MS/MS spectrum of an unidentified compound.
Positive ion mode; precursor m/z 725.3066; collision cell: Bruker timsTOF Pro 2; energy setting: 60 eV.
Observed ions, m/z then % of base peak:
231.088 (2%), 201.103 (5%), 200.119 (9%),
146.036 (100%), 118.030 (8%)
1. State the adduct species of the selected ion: [2M+H]+
2. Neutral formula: C19H18N6O2
3. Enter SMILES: N#CCc1ccc(NC(=O)CCCNC(=O)c2ccc3[nH]nnc3c2)cc1
